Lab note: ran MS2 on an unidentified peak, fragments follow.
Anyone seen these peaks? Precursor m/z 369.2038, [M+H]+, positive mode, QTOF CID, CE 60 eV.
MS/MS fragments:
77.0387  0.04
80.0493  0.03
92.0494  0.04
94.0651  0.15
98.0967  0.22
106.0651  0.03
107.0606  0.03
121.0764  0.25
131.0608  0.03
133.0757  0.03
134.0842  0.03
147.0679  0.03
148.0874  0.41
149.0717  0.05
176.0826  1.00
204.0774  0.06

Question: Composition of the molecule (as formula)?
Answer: C19H24N6O2
Question: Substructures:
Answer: amide; piperidine; pyrazole; pyrimidine
Question: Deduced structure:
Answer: Cc1nc2cc(=O)[nH]n2c(C)c1CC(=O)N1CCC(Cn2cccn2)CC1
Question: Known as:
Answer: 5,7-dimethyl-6-(2-oxo-2-{4-[(1H-pyrazol-1-yl)methyl]piperidin-1-yl}ethyl)-1H,2H-pyrazolo[1,5-a]pyrimidin-2-one
